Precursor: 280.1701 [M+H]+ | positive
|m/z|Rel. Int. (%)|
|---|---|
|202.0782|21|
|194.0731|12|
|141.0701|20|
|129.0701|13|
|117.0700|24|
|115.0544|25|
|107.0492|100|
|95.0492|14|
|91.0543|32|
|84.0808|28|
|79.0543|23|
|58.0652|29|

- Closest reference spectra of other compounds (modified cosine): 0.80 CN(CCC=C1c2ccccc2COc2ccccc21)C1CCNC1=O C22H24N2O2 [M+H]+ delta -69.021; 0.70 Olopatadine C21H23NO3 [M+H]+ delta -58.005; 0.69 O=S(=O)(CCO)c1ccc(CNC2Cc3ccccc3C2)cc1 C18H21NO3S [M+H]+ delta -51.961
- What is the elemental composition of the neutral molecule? C19H21NO
- Name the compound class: Organoheterocyclic compounds > Benzoxepines > Dibenzoxepines
- Putative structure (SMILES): CN(C)CCC=C1c2ccccc2COc2ccccc21
- Can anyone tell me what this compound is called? doxepin
- Which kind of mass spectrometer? Orbitrap ID-X
- Which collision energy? NCE 60%
